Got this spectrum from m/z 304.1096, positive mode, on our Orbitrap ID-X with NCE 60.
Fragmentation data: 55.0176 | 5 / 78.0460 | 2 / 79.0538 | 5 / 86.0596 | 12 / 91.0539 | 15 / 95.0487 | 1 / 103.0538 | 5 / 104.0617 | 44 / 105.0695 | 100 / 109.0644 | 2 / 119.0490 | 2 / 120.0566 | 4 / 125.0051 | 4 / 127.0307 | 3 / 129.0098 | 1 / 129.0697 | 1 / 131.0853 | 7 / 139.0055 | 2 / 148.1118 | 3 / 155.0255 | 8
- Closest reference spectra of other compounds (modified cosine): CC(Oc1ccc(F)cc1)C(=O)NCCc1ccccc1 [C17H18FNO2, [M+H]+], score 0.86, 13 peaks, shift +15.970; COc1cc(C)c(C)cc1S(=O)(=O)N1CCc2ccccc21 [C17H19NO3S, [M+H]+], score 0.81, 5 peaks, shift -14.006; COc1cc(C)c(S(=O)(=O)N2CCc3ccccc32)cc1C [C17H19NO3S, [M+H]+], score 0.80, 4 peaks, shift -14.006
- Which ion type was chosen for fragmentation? [M+H]+
- Predicted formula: C17H18ClNO2
- Calculate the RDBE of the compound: 9
- Can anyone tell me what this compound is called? 2-(2-chlorophenoxy)-N-(2-phenylethyl)propanamide
- Any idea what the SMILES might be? CC(Oc1ccccc1Cl)C(=O)NCCc1ccccc1
